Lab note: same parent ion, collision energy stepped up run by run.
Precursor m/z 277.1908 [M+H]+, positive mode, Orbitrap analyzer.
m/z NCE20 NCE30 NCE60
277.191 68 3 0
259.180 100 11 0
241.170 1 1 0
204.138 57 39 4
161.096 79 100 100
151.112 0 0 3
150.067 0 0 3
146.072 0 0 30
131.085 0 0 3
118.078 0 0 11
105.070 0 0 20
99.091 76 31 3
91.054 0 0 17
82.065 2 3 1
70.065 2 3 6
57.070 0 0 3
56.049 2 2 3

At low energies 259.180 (C16H23N2O+) dominates the spectrum; 161.096 (C11H13O+) does so at high energies.
{"fragments": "259.180 C16H23N2O+; 204.138 C13H18NO+; 161.096 C11H13O+; 146.072 C10H10O+; 118.078 C9H10+; 99.091 C5H11N2+", "formula": "C16H24N2O2", "smiles": "CC(C)(C)c1ccc(C(=O)N2CCNCC(O)C2)cc1"}
